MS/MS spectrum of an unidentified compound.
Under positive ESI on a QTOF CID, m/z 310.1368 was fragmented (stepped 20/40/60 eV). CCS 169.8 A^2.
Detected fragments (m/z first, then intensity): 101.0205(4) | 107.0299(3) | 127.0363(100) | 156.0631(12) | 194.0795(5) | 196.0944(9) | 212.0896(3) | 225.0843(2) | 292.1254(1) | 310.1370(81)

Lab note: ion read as [M+H]+, so M = 310.1368 - 1.0073 = 309.1295 Da.
formula_candidates=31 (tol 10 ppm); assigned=C15H17F2N3O2; error=+2.1 ppm; rdbe=8
Major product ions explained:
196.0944 C11H12F2N+, loss of C4H6N2O2
194.0795 C11H10F2N+, loss of C4H8N2O2
156.0631 C8H8F2N+, loss of C7H10N2O2
127.0363 C7H5F2+, loss of C8H13N3O2
Substructure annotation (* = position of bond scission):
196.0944 *C1CN(Cc2c(F)cccc2F)CC1*
194.0795 *C1CN(Cc2c(F)cccc2F)CC1*
127.0363 *Cc1c(F)cccc1F
Taken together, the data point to Cn1cc(OC2CN(Cc3c(F)cccc3F)CC2O)cn1 (C15H17F2N3O2).
